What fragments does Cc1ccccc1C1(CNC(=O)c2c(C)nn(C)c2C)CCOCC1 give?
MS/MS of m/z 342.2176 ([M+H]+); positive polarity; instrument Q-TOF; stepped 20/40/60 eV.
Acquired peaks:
# m/z | I(rel) | annotation
105.071 | 4 | C8H9+
109.077 | 2 | C6H9N2+
110.085 | 23 | C6H10N2+
111.092 | 23 | C6H11N2+
119.050 | 2 | 
137.072 | 42 | C7H9N2O+
342.219 | 100 | C20H28N3O2+
